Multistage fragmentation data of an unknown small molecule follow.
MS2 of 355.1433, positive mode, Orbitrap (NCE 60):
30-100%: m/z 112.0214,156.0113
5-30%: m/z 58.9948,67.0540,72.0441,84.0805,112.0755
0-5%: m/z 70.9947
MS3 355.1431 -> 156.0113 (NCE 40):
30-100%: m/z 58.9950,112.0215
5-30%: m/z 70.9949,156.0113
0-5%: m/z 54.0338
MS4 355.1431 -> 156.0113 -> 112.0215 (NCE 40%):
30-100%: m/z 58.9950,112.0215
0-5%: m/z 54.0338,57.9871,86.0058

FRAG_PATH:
C15H23N4O4S+ -(C9H17N3O2)-> C6H6NO2S+ -(CO2)-> C5H6NS+
Question: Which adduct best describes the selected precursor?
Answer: [M+H]+
Question: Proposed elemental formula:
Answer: C15H22N4O4S
Question: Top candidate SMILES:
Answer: CC(NC(=O)C1CCN(C(=O)N(C)C)CC1)c1ncc(C(=O)O)s1
